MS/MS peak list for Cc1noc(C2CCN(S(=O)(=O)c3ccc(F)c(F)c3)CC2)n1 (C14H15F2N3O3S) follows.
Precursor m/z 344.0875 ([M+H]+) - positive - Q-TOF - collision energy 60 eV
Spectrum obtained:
INTENSE (over 30%): m/z 80.0495,82.0653,113.0202
MODERATE (5 to 30%): m/z 67.0416,68.0499,141.0265
FAINT (up to 5%): m/z 83.0726,111.0558
